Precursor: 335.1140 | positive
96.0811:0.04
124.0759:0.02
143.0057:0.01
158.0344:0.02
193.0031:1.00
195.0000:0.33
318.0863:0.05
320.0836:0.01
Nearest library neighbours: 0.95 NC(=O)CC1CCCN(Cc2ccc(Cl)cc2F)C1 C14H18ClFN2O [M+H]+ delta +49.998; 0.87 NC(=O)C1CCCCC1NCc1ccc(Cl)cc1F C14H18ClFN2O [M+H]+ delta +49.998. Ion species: [M+H]+. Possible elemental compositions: C17H22Cl2F2 (+0.2 ppm), C11H20ClN6O2P (-2.0 ppm), C15H18ClF3N2O (+2.2 ppm), C11H19N4O6P (+7.5 ppm), C14H10N10O (+8.4 ppm); 80 CHNOPSFCl formulas within 10 ppm. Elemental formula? C15H18ClF3N2O. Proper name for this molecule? 2-(1-{[4-chloro-3-(trifluoromethyl)phenyl]methyl}piperidin-3-yl)acetamide. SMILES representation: NC(=O)CC1CCCN(Cc2ccc(Cl)c(C(F)(F)F)c2)C1. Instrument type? Bruker timsTOF Pro 2. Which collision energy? 40 eV. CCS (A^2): 175.7.
